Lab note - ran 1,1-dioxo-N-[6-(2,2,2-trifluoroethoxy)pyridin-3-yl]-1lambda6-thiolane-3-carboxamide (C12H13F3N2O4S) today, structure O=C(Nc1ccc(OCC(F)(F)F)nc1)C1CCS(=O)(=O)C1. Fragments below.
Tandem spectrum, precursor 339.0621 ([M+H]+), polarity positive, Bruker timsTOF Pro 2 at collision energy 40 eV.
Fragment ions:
strong (>30%): 247.070 [C10H10F3N2O2+] 193.060 110.048 [C5H6N2O+] 129.001 [C5H5O2S+]
medium (5-30%): 164.059 147.012 147.056 [C8H7N2O+] 339.062 [C12H14F3N2O4S+]
